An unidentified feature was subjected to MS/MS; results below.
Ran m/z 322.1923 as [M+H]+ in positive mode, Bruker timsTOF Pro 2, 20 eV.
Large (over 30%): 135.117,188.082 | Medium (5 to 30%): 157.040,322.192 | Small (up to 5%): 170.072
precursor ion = C20H24N3O+
formula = C20H23N3O
smiles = CN(C(=O)c1cccc2nccnc12)C1C2CC3CC(C2)CC1C3
